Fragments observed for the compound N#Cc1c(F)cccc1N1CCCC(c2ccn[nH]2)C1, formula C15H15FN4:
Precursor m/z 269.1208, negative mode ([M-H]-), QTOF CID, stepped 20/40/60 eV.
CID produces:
m/z 80.038: 6 [C4H4N2-]; 115.031: 4 [C7H3N2-]; 121.077: 15 [C7H9N2-]; 135.036: 39 [C7H4FN2-]; 228.082: 15 [C12H9FN4-]; 242.111: 10 [C14H13FN3-]; 252.097: 2 [C15H11FN3-]; 269.122: 100 [C15H14FN4-].
Collision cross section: 162.9
